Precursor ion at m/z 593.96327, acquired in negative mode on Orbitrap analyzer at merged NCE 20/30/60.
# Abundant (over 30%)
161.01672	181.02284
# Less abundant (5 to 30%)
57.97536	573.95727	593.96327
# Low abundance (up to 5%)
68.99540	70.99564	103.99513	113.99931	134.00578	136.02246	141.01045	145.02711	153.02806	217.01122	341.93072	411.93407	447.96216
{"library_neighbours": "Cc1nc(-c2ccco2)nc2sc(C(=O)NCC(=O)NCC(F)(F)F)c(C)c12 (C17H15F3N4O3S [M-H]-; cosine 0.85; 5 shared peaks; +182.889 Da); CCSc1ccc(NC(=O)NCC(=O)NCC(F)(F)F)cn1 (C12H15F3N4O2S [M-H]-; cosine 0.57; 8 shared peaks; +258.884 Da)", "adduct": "[M-H]-", "formula": "C20H14Cl3F6N3O3S", "groups": "amide; benzene ring; thiophene; trifluoromethyl; aryl chloride", "smiles": "Clc1c(Cl)cc(C2(C(F)(F)F)CC(c3cc(C)c(C(=O)NCC(=O)NCC(F)(F)F)s3)=NO2)cc1Cl", "name": "Lotilaner"}
